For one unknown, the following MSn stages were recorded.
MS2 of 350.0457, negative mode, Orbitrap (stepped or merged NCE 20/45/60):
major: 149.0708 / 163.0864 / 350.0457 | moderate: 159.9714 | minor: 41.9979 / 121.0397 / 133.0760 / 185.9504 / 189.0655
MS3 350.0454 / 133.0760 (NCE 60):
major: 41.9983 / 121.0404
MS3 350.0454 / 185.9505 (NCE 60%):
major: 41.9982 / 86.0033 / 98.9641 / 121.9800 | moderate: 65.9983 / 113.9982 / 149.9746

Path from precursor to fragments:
C16H14Cl2N3O2-, minus C9H12N2O gives C7H2Cl2NO-
{"adduct": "[M-H]-", "formula": "C16H15Cl2N3O2", "smiles": "O=C(Cn1cnc2c(c1=O)CCCC2)Nc1ccc(Cl)c(Cl)c1"}
